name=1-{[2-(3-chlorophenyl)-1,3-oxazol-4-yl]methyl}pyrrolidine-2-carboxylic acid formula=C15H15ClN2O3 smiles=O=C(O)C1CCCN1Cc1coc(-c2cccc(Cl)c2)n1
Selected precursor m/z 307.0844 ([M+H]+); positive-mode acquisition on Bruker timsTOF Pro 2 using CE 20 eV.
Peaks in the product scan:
| mass/charge | Abundance |
| ---: | ---: |
| 307.0849 | 55 |
| 261.0798 | 100 |
| 192.0215 | 92 |
| 164.0266 | 17 |
| 137.0159 | 16 |
